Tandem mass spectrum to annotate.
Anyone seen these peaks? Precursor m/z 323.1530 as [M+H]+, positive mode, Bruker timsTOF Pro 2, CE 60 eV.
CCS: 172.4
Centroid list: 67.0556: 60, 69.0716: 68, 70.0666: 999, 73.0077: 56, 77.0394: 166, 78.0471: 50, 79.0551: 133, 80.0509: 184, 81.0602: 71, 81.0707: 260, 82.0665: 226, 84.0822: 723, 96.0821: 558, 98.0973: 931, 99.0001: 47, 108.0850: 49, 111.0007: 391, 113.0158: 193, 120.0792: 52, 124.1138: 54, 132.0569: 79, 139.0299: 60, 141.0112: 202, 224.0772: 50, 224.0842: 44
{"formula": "C17H23ClN2O2", "smiles": "O=C(CNC1CC1)N1CCCC(COc2ccccc2Cl)C1"}
